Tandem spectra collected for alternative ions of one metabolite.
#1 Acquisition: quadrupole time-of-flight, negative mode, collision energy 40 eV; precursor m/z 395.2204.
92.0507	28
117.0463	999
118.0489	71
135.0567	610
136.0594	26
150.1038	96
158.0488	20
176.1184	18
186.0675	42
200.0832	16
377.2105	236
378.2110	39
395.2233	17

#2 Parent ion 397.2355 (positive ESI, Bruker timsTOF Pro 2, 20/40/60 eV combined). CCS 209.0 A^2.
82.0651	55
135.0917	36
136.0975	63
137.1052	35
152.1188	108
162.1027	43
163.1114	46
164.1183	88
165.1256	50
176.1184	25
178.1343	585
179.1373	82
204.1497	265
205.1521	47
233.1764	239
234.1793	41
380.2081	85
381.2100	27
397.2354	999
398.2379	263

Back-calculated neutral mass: 396.2277 from 395.2204 as [M-H]-, 396.2282 from 397.2355 as [M+H]+.
{"formula": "C21H28N6O2", "fragments": "from the [M+H]+ precursor, 233.1764 C13H21N4+, 204.1497 C12H18N3+, 178.1343 C10H16N3+, 164.1183 C9H14N3+, 152.1188 C8H14N3+", "smiles": "Cc1cc(N2CCN(CC(=O)Nc3ccccc3C(N)=O)CC2)nc(C(C)C)n1"}
